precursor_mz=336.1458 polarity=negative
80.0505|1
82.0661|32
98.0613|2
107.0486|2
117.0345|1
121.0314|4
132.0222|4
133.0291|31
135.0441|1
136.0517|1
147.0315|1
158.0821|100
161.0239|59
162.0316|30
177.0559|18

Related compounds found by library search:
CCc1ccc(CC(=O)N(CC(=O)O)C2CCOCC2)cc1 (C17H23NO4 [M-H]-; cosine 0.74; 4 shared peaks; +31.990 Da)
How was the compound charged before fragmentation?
[M-H]-
Best-fit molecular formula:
C17H23NO6
Assigned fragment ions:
162.0316 C9H6O3-, 161.0239 C9H5O3-, 158.0821 C7H12NO3-, 133.0291 C8H5O2-, 82.0661 C5H8N-
Compound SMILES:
c1ccc(OC)c(CC(=O)N2CCCC2(COC)C(=O)O)c1OC
Compound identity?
1-[2-(2,6-dimethoxyphenyl)acetyl]-2-(methoxymethyl)pyrrolidine-2-carboxylic acid
Instrument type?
Bruker timsTOF Pro 2
Energy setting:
40 eV
CCS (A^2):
178.1
